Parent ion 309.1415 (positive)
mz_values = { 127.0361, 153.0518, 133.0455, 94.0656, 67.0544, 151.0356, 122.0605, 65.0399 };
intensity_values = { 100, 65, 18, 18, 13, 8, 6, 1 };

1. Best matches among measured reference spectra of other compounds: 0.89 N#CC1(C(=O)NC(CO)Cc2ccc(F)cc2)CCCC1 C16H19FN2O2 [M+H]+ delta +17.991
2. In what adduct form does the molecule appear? [M+H]+
3. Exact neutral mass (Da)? 308.1336
4. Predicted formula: C16H18F2N2O2
5. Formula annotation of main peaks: 153.0518 C9H7F2+; 151.0356 C9H5F2+; 127.0361 C7H5F2+; 122.0605 C7H8NO+; 94.0656 C6H8N+; 67.0544 C5H7+
6. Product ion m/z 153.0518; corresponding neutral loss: C7H12N2O2
7. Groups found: amide; alcohol; nitrile; benzene ring; aryl fluoride
8. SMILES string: C1CCCC1(C#N)C(=O)NCC(O)Cc1ccc(F)cc1F
9. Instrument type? Bruker timsTOF Pro 2
10. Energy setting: 40 eV
11. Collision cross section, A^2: 170.5
